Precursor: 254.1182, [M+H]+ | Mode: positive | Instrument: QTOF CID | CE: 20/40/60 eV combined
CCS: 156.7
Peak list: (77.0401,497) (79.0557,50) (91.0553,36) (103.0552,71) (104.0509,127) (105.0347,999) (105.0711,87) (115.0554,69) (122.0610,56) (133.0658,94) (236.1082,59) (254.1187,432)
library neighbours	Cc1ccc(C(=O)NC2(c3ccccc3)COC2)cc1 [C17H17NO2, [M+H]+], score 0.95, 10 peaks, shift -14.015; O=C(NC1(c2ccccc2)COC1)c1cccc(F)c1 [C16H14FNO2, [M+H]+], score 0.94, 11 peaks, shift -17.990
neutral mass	253.1103
formula	C16H15NO2
fragments	236.1082 C16H14NO+, 133.0658 C9H9O+, 115.0554 C9H7+, 105.0711 C8H9+, 105.0347 C7H5O+, 104.0509 C7H6N+, 103.0552 C8H7+, 77.0401 C6H5+
diagnostic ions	105.0347 = benzoyl; 77.0401 = phenyl
rdbe	10
name	N-(3-phenyloxetan-3-yl)benzamide
smiles	O=C(NC1(c2ccccc2)COC1)c1ccccc1
